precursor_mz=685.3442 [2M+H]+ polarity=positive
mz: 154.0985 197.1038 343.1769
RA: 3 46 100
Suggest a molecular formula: C18H22N4O3
Which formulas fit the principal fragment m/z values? 343.1769 C18H23N4O3+; 197.1038 C8H13N4O2+
Structure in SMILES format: Cc1ccc(C)c(CC(=O)N2CC3COCC3(c3nnc(N)o3)C2)c1
Instrument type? Bruker timsTOF Pro 2
Energy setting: stepped 20/40/60 eV
CCS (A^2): 249.6
